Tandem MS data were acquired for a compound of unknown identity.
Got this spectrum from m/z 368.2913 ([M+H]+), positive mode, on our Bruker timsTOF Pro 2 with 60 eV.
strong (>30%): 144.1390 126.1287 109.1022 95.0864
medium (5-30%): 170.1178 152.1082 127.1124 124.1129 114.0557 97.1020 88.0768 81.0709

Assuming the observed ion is [M+H]+, M is 368.2913 - 1.0073 = 367.2840 Da.
Even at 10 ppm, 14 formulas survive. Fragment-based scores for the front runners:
C20H37N3O3 +1.4 ppm, 100%
C16H33N9O +8.8 ppm, 96%
C25H37NO -9.5 ppm, 93%
Most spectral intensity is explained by C20H37N3O3; it sits at +1.4 ppm with RDBE 4.
Product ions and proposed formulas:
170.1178 C9H16NO2+, loss of C11H22N2O
144.1390 C8H18NO+, loss of C12H20N2O2
127.1124 C8H15O+, loss of C12H23N3O2
126.1287 C8H16N+, loss of C12H22N2O3
109.1022 C8H13+, loss of C12H25N3O3
97.1020 C7H13+, loss of C13H25N3O3
95.0864 C7H11+, loss of C13H27N3O3
88.0768 C4H10NO+, loss of C16H28N2O2
81.0709 C6H9+, loss of C14H29N3O3
Portions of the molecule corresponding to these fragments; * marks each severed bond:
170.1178 *C(=O)N1CCC(CO)(CCC)C1
144.1390 *N1CCC(CO)(CCC)C1
127.1124 *CCC(C*)(CO)CCC
126.1287 *CC1(CCC)CCN(*)C1
Record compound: 3-(hydroxymethyl)-N-{[1-(morpholin-4-yl)cyclohexyl]methyl}-3-propylpyrrolidine-1-carboxamide [C20H37N3O3] OCC1(CCC)CCN(C(=O)NCC2(N3CCOCC3)CCCCC2)C1
